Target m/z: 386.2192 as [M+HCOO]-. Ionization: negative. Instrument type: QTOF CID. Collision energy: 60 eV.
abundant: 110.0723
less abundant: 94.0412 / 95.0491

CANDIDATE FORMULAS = C19H27N5O (-1.7 ppm), C14H27F4N5 (+2.2 ppm), C13H32ClN5O3 (+4.8 ppm), C19H32FNOS (+6.3 ppm), C22H31NS (+9.6 ppm); 19 CHNOPSFCl formulas within 10 ppm
FORMULA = C19H27N5O
RDBE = 9
SMILES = CC(C)c1nncn1CCNC(=O)C1CCCN1Cc1ccccc1
NAME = 1-benzyl-N-{2-[3-(propan-2-yl)-4H-1,2,4-triazol-4-yl]ethyl}pyrrolidine-2-carboxamide
